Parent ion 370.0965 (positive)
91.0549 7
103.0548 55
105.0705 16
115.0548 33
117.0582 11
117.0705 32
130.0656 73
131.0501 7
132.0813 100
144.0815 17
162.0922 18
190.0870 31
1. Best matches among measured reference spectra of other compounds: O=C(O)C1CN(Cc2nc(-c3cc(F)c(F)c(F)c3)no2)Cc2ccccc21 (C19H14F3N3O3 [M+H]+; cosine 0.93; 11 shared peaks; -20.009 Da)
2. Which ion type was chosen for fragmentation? [M+H]+
3. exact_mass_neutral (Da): 369.0880
4. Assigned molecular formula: C19H16ClN3O3
5. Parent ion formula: C19H17ClN3O3+
6. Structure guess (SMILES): O=C(O)C1CN(Cc2nc(-c3cccc(Cl)c3)no2)Cc2ccccc21
7. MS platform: Bruker timsTOF Pro 2
8. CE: 60 eV
9. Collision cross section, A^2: 189.2
